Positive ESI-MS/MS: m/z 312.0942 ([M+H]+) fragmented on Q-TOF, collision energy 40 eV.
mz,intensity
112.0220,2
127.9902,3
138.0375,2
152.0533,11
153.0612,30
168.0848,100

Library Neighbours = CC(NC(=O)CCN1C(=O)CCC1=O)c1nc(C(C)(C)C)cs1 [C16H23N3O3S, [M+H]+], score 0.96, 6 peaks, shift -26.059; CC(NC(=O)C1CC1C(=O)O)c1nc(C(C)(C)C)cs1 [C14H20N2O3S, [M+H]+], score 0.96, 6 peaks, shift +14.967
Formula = C14H18ClN3OS
Rdbe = 7
Smiles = n1c(C(C)(C)C)csc1C(C)NC(=O)c1cc(Cl)c[nH]1
